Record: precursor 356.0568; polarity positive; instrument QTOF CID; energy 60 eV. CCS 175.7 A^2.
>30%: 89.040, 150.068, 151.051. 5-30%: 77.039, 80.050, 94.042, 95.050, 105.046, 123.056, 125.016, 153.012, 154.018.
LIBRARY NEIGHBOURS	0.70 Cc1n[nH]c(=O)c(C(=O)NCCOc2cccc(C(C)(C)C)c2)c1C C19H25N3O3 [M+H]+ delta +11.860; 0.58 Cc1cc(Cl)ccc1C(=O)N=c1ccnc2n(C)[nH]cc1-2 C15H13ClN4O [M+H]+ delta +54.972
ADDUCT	[M+H]+
FORMULA	C15H15Cl2N3O3
FRAGMENTS	153.012 C8H6ClO+; 151.051 C7H7N2O2+; 125.016 C7H6Cl+
DIAGNOSTIC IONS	125.016 = chlorobenzyl, 77.039 = phenyl
SMILES	[nH]1nc(C)c(C)c(C(=O)NCCOc2cccc(Cl)c2Cl)c1=O
NAME	N-[2-(2,3-dichlorophenoxy)ethyl]-5,6-dimethyl-3-oxo-2,3-dihydropyridazine-4-carboxamide
